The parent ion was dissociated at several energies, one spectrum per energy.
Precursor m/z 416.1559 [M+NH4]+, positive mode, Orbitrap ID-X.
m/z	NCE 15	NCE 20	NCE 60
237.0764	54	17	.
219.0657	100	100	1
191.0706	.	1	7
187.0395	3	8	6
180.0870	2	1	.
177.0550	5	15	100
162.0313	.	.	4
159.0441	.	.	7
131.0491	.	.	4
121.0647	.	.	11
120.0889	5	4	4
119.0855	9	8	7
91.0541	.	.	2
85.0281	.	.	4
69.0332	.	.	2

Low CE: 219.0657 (C12H11O4+) most intense. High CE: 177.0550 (C10H9O3+) most intense.
Q: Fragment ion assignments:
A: 237.0764 C12H13O5+, 219.0657 C12H11O4+, 177.0550 C10H9O3+, 121.0647 C8H9O+
Q: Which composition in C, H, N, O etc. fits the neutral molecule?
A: C18H22O10
Q: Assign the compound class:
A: Organooxygen compounds / Carbohydrates and carbohydrate conjugates
Q: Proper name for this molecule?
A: Cnidioside B
Q: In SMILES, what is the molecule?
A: COc1c(OC2OC(CO)C(O)C(O)C2O)c(CCC(=O)O)cc2ccoc12
